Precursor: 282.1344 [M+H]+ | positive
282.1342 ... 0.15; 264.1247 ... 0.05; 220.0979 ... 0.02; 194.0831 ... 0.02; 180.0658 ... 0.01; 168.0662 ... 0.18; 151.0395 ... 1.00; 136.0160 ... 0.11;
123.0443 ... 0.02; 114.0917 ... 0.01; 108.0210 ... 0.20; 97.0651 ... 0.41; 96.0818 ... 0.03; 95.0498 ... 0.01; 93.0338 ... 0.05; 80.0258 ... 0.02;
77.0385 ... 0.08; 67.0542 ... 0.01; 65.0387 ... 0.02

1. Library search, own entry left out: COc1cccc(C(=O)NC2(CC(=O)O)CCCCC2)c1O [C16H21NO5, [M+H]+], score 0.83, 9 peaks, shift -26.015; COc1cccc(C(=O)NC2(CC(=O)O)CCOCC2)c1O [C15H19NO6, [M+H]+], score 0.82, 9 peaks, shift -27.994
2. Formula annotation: C14H19NO5
3. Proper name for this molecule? 2-hydroxy-N-[(3-hydroxy-2-methyloxolan-3-yl)methyl]-3-methoxybenzamide
4. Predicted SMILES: COc1cccc(C(=O)NCC2(O)CCOC2C)c1O
5. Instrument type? Bruker timsTOF Pro 2
6. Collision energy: 20/40/60 eV combined
7. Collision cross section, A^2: 161.6
